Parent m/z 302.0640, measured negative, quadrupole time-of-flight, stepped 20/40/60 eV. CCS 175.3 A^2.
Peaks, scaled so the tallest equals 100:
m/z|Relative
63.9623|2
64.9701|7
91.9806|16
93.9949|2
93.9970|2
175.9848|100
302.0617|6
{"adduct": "[M-H]-", "formula": "C11H17N3O3S2", "smiles": "c1c(S(=O)(=O)NC)csc1C(=O)N1CCCC1CN"}
